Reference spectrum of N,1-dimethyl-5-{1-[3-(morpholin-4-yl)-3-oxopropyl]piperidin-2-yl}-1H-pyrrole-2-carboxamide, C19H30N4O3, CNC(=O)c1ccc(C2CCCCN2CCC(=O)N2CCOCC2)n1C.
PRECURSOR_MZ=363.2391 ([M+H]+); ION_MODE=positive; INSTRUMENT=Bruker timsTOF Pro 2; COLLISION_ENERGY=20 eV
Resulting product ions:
strong (>30%): 205.1343 [C12H17N2O+] 363.2400 [C19H31N4O3+]
medium (5-30%): 203.1188 [C12H15N2O+] 225.1602 [C12H21N2O2+] 261.1595 [C15H21N2O2+] 332.1974 [C18H26N3O3+]
weak (<5%): 148.1128 [C10H14N+] 176.1076 [C11H14NO+] 211.1443 [C11H19N2O2+] 217.1344 [C13H17N2O+] 234.1600 [C13H20N3O+] 245.1284 [C14H17N2O2+]
